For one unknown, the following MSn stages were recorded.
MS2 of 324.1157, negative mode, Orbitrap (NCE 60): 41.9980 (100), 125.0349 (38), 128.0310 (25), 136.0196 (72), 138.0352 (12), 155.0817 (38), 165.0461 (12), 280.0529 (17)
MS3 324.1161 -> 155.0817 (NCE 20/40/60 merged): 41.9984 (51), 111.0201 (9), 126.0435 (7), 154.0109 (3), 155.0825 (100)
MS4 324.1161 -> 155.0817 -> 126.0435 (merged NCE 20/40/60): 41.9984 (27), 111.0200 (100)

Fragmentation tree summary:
C15H16F2N3O3- -(C8H5F2NO)-> C7H11N2O2- -(C2H5)-> C5H6N2O2-
Precursor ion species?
[M-H]-
Top-ranked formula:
C15H17F2N3O3
Assigned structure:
CCC1(CC)NC(=O)N(CC(=O)Nc2ccc(F)cc2F)C1=O
Structure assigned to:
2-(4,4-diethyl-2,5-dioxoimidazolidin-1-yl)-N-(2,4-difluorophenyl)acetamide
